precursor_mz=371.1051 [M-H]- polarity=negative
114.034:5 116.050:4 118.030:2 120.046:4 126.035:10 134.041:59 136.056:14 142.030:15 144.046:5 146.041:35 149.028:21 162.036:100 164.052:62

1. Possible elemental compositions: C19H17FN2O5 (+0.6 ppm), C15H22ClN4O3P (+1.5 ppm), C17H25ClN2OS2 (+7.2 ppm); 133 CHNOPSFCl formulas within 10 ppm
2. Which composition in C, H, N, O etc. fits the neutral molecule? C19H17FN2O5
3. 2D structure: COc1ccc(CNC(=O)C2CC(=O)Nc3cc(F)ccc32)cc1C(=O)O
4. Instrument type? Bruker timsTOF Pro 2
5. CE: 60 eV
6. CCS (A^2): 188.2
